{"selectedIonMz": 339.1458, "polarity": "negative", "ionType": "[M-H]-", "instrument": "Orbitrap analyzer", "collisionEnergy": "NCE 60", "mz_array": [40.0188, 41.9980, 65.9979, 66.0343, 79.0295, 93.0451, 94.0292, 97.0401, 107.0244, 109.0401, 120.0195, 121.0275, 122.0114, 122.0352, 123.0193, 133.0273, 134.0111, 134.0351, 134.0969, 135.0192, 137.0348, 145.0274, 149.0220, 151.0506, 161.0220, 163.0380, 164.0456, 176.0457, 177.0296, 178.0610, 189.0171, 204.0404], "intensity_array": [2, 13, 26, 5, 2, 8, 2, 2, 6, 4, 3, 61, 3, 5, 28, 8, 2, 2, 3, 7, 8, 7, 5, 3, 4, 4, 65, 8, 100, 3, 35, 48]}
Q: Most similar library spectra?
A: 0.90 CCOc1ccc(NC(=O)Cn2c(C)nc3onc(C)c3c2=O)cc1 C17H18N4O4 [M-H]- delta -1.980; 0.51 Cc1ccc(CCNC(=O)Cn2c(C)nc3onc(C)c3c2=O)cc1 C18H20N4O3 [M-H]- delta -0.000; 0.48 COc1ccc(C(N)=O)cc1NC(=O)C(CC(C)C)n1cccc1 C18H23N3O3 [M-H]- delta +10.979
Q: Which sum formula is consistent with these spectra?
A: C18H20N4O3
Q: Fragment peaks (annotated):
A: 177.0296 C8H5N2O3-, 164.0456 C7H6N3O2-, 121.0275 C5H3N3O-
Q: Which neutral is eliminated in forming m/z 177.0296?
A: C10H14N2
Q: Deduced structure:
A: n1c(C)n(CC(=O)Nc2c(C)cc(C)cc2C)c(=O)c2c(C)noc12
Q: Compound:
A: 2-{3,6-DIMETHYL-4-OXO-4H,5H-[1,2]OXAZOLO[5,4-D]PYRIMIDIN-5-YL}-N-(2,4,6-TRIMETHYLPHENYL)ACETAMIDE
